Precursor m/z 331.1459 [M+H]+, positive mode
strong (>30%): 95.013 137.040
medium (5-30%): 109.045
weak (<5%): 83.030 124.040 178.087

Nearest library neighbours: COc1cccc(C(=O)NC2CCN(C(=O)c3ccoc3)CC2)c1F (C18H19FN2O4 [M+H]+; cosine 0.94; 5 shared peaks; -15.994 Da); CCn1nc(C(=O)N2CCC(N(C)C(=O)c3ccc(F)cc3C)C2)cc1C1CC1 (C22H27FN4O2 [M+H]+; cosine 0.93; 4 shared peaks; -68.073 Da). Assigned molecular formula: C18H19FN2O3. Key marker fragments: 109.045 = fluorobenzyl. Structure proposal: Cc1ccc(F)c(C(=O)NC2CCN(C(=O)c3ccoc3)CC2)c1. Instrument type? Bruker timsTOF Pro 2. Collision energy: 40 eV. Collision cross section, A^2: 179.1.
